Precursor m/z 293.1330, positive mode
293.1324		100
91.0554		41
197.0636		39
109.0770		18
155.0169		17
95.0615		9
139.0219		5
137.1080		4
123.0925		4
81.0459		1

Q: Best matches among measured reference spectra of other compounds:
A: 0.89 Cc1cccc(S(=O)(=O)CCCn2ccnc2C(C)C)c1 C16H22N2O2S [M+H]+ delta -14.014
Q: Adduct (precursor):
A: [M+H]+
Q: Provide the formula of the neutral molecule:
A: C15H20N2O2S
Q: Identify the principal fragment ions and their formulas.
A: 197.0636 C10H13O2S+, 155.0169 C7H7O2S+, 109.0770 C6H9N2+, 95.0615 C5H7N2+, 91.0554 C7H7+
Q: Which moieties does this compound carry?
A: sulfone, benzene ring, imidazole
Q: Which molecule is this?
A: 2-ethyl-1-[3-(4-methylbenzenesulfonyl)propyl]-1H-imidazole
Q: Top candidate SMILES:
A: CCc1nccn1CCCS(=O)(=O)c1ccc(C)cc1
Q: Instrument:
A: Bruker timsTOF Pro 2
Q: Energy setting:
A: 20/40/60 eV combined
